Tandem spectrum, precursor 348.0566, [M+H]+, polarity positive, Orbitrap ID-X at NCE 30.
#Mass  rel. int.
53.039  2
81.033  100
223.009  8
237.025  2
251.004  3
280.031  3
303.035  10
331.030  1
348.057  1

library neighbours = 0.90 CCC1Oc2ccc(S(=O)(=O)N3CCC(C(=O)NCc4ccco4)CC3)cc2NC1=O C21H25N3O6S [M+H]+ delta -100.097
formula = C16H14ClN3O2S
fragments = 251.004 C11H8ClN2OS+, 223.009 C10H8ClN2S+, 81.033 C5H5O+
groups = amide, aniline nitrogen, benzene ring, furan, thiazole, aryl chloride
smiles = C(=O)(Cc1csc(Nc2cccc(Cl)c2)n1)NCc1ccco1
